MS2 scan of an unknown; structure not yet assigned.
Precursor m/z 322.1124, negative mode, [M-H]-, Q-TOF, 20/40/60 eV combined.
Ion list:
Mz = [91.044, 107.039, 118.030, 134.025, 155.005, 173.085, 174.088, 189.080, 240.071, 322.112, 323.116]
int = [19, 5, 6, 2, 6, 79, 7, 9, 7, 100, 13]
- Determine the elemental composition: C16H21NO4S
- Structure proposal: CC1CC1C(=O)Nc1ccc(S(=O)(=O)CC2CCCO2)cc1
- What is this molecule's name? 2-methyl-N-{4-[(oxolan-2-yl)methanesulfonyl]phenyl}cyclopropane-1-carboxamide
